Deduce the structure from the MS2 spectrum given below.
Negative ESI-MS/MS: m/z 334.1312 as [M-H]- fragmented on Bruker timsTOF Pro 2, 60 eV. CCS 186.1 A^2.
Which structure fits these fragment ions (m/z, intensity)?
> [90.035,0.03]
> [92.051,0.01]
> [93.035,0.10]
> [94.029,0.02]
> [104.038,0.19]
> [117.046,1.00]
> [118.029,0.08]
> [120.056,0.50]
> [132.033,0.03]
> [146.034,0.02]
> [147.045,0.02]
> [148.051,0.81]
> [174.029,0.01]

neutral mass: 335.1382
formula: C18H17N5O2
smiles: CC(C)n1nc(-c2ccco2)cc1NC(=O)c1cnn2ccccc12
